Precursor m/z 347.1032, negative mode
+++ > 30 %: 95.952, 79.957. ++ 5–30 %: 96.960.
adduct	[M-H]-
candidate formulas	C12H20N4O6S (+0.3 ppm), C10H20ClF3N6S (-1.7 ppm), C13H21F4O4P (-2.5 ppm), C12H21Cl2F3N4 (+2.7 ppm); 50 CHNOPSFCl formulas within 5 ppm
formula	C12H20N4O6S
diagnostic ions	96.960 = hydrogen sulfate, 79.957 = SO3 radical anion
smiles	O=C(NC1CCNCC1)C1CCC2CN1C(=O)N2OS(=O)(=O)O
name	Relebactam
instrument	Orbitrap ID-X
collision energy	NCE 60%
